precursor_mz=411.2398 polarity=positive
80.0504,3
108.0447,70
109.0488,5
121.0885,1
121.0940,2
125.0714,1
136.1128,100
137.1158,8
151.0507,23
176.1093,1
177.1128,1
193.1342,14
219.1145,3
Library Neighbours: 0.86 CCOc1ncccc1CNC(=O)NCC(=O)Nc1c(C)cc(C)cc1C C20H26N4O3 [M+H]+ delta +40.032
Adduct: [M+H]+
Formula: C23H30N4O3
Fragments: 219.1145 C12H15N2O2+, 193.1342 C11H17N2O+, 151.0507 C7H7N2O2+, 136.1128 C9H14N+, 108.0447 C6H6NO+
Smiles: Cc1cc(C)c(NC(=O)CNC(=O)NCc2cccnc2OC2CCCC2)c(C)c1
Instrument: Bruker timsTOF Pro 2
Collision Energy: 40 eV
Ccs: 289.6
